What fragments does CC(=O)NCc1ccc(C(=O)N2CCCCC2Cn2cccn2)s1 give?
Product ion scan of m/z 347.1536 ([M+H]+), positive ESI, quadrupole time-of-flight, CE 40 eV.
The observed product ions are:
279.116 100 "C14H19N2O2S+" | 182.028 54 "C8H8NO2S+" | 112.022 28 "C5H6NS+" | 281.114 7 | 221.087 6 "C10H13N4S+" | 220.080 3 "C12H14NOS+" | 184.024 3 | 140.018 3 "C6H6NOS+" | 154.033 3 "C7H8NOS+"
